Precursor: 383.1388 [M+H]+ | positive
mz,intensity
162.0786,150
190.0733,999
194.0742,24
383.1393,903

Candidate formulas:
C11H25F3N4O3S2 (-1.3 ppm), C19H19ClN6O (+1.7 ppm), C12H21F2N6O4P (-3.9 ppm); 132 CHNOPSFCl formulas within 10 ppm
Elemental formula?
C19H19ClN6O
Looking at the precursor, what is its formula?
C19H20ClN6O+
Report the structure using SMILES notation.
CN(CC(=O)N1CC=C(c2ccccc2Cl)CC1)c1ncnc2nc[nH]c12
Instrument:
Bruker timsTOF Pro 2
Collision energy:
20 eV
CCS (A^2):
192.2
